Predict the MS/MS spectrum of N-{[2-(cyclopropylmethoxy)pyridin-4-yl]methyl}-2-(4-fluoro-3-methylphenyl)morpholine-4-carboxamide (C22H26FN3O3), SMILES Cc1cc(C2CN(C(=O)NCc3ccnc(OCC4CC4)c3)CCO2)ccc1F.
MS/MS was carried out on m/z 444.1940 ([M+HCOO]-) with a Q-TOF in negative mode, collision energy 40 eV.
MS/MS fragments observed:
S (>30%): 164.088 [C10H11FN-]; 174.092 [C11H12NO-]
M (5-30%): 133.065 [C9H9O-]; 151.056; 194.099 [C11H13FNO-]; 203.083
W (<5%): 148.077 [C9H10NO-]; 165.072 [C10H10FO-]
Collision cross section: 211.4
